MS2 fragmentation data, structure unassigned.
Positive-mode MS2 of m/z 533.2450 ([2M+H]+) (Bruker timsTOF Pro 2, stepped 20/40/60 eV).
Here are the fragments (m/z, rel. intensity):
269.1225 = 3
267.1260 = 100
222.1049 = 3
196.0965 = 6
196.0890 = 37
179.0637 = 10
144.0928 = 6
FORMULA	C14H19ClN2O
SMILES	CC(N)C(=O)N1CCCC1Cc1ccccc1Cl
